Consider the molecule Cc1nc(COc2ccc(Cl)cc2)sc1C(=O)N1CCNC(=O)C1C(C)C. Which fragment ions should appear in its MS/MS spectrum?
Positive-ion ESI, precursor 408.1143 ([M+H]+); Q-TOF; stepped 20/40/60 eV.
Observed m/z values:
111.0923=18 "C6H11N2+";112.0221=30 "C5H6NS+"
113.0296=16 "C5H7NS+";114.0377=18 "C5H8NS+"
139.0874=55 "C7H11N2O+";140.0172=71 "C6H6NOS+"
167.0823=23 "C8H11N2O2+";182.0518=14
280.1124=37;281.1200=72
380.1206=11 "C18H23ClN3O2S+";408.1155=100 "C19H23ClN3O3S+"
Collision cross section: 199.7
